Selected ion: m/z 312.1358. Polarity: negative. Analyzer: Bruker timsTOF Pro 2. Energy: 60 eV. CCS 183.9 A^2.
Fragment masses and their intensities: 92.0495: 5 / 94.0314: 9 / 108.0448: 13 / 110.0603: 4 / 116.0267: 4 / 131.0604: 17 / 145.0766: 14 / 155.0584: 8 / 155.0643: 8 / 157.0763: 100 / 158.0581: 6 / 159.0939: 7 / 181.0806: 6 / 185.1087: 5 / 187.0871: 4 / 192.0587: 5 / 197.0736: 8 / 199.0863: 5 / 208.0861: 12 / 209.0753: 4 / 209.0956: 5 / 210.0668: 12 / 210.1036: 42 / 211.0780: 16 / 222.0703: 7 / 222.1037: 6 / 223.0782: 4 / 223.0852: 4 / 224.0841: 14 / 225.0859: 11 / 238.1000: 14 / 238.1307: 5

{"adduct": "[M-H]-", "neutral_mass": "313.1426", "precursor_ion": "C17H18N3O3-", "fragments": "210.1036 C13H12N3-, 157.0763 C10H9N2-, 145.0766 C9H9N2-", "formula": "C17H19N3O3", "groups": "carboxylic acid; amide; benzene ring", "smiles": "Cc1nc2ccc(C(=O)N(C3CC3)C(C)C(=O)O)cc2nc1C"}
